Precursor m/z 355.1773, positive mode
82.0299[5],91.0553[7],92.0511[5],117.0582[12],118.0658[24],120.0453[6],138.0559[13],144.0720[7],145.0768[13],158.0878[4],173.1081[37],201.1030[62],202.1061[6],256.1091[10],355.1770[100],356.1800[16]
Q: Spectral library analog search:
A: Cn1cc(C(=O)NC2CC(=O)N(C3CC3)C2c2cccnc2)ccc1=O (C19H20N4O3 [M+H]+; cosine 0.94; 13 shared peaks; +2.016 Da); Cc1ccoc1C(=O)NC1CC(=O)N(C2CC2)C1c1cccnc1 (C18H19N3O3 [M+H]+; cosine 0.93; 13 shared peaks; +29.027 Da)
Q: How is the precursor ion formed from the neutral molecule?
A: [M+H]+
Q: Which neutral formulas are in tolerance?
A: C12H22N10OS (+0.4 ppm), C16H29ClF2N2S (-2.2 ppm), C19H22N4O3 (+2.4 ppm), C18H27ClN2O3 (-2.8 ppm), C17H21F3N4O (+9.3 ppm); 52 CHNOPSFCl formulas within 10 ppm
Q: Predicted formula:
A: C19H22N4O3
Q: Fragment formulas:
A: 256.1091 C14H14N3O2+, 201.1030 C12H13N2O+, 173.1081 C11H13N2+, 145.0768 C9H9N2+, 138.0559 C7H8NO2+, 120.0453 C7H6NO+, 118.0658 C8H8N+, 117.0582 C8H7N+
Q: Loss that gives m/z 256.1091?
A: C5H9NO
Q: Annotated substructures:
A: amide; lactam; pyridine
Q: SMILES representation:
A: CCc1onc(C)c1C(=O)NC1CC(=O)N(C2CC2)C1c1cccnc1
Q: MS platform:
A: Bruker timsTOF Pro 2
Q: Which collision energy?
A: 20/40/60 eV combined
Q: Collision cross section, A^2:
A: 194.2
